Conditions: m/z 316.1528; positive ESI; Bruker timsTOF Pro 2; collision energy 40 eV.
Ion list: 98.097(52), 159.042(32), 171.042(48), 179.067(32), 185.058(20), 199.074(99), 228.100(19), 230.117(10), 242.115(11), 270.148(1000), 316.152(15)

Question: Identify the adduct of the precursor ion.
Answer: [M+H]+
Question: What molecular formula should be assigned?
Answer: C16H20F3NO2
Question: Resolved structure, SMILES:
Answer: CCC(C(=O)O)N1CCC(c2ccc(C(F)(F)F)cc2)CC1
Question: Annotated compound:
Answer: 2-{4-[4-(trifluoromethyl)phenyl]piperidin-1-yl}butanoic acid
